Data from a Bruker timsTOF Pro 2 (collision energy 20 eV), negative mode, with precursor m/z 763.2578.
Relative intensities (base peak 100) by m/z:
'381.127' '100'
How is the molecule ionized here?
[2M-H]-
What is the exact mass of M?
382.1329
Based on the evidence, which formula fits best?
C21H19FN2O4
